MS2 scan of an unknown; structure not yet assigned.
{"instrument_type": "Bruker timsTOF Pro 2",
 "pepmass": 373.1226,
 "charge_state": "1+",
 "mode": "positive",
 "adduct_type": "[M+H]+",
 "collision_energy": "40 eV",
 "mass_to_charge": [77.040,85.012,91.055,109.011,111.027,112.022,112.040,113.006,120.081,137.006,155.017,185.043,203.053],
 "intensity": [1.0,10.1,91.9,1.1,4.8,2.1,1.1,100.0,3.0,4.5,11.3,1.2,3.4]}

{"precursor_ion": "C19H21N2O4S+", "fragments": "155.017 C7H7O2S+; 137.006 C7H5OS+; 111.027 C6H7S+; 91.055 C7H7+; 85.012 C4H5S+", "formula": "C19H20N2O4S", "smiles": "O=C(O)CC(NC(=O)C1CC(=O)N(Cc2ccccc2)C1)c1cccs1", "name": "3-[(1-benzyl-5-oxopyrrolidin-3-yl)formamido]-3-(thiophen-2-yl)propanoic acid"}
